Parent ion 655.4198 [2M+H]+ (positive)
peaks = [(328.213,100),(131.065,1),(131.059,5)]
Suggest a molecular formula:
C18H25N5O
Can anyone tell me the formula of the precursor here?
C36H51N10O2+
What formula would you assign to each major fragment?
328.213 C18H26N5O+, 131.059 C8H7N2+
Substructures:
tertiary amine, urea, pyridine, piperidine, pyrrolidine, pyrazole
Can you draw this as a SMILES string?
C1CCC2(CCN(C(=O)NCc3cnn4ccccc34)C2)CN1C
MS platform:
Bruker timsTOF Pro 2
Which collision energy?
20 eV
Collision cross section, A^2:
239.9
